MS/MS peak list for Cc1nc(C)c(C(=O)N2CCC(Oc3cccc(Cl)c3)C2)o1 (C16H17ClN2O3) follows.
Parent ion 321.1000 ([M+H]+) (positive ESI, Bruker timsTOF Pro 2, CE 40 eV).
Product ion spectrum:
68.0498 17 C4H6N+
96.0451 63 C5H6NO+
111.0688 7
124.0402 54 C6H6NO2+
125.0716 6 C6H9N2O+
153.0666 100 C7H9N2O2+
193.0977 24 C10H13N2O2+
321.0998 7 C16H18ClN2O3+
